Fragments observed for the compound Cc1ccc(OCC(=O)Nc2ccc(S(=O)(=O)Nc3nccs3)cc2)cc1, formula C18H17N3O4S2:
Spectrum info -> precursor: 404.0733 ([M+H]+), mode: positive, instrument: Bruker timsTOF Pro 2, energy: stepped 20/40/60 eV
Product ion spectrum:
```
77.0386 ... 17 (C6H5+)
79.0544 ... 7 (C6H7+)
91.0541 ... 8 (C7H7+)
100.0089 ... 14 (C3H4N2S+)
101.0168 ... 13 (C3H5N2S+)
104.0495 ... 29 (C7H6N+)
106.0652 ... 11 (C7H8N+)
107.0493 ... 25 (C7H7O+)
120.0448 ... 5 (C7H6NO+)
121.0652 ... 10 (C8H9O+)
132.0450 ... 17 (C8H6NO+)
133.0525 ... 31 (C8H7NO+)
134.0598 ... 19 (C8H8NO+)
194.0971 ... 7 (C14H12N+)
196.0776 ... 7
197.0839 ... 15
212.1076 ... 18 (C14H14NO+)
240.1025 ... 8 (C15H14NO2+)
304.0637 ... 30 (C15H14NO4S+)
404.0737 ... 100 (C18H18N3O4S2+)
```
